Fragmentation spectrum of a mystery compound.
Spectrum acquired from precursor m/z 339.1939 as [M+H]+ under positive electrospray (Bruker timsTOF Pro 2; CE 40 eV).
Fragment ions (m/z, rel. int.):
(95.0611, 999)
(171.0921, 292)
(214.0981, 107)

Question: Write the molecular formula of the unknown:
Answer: C18H22N6O
Question: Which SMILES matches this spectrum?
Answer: CN(Cc1cnn(C)c1)C(=O)NCCc1ccn(-c2ccccc2)n1
